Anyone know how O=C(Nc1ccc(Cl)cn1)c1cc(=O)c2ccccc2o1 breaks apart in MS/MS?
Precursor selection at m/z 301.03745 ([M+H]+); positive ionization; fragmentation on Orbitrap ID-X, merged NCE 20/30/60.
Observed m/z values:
301.03749 100
147.04368 43
130.00498 36
91.05383 16
283.02714 12
155.00013 8
89.03813 7
